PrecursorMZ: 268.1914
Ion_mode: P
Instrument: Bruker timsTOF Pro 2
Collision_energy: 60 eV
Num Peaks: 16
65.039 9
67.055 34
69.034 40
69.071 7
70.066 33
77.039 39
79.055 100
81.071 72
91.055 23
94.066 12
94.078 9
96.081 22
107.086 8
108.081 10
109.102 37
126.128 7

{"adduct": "[M+H]+", "neutral_mass": "267.1834", "precursor_ion": "C15H26NO3+", "fragments": "109.102 C8H13+, 91.055 C7H7+, 81.071 C6H9+, 79.055 C6H7+, 77.039 C6H5+, 70.066 C4H8N+, 69.034 C4H5O+, 67.055 C5H7+", "formula": "C15H25NO3", "rdbe": "4", "groups": "amide", "smiles": "C=CC1OCCC1C(=O)NC1CC(C)(C)OC1(C)C"}
